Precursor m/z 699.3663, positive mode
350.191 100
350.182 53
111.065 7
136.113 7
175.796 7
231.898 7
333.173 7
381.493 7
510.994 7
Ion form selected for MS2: [2M+H]+. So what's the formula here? C18H24FN3O3. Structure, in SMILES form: CC(=O)NC1CCCN(C(=O)CN2CCOc3cccc(F)c3C2)C1. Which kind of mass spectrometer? Bruker timsTOF Pro 2. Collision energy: 40 eV. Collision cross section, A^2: 239.7.
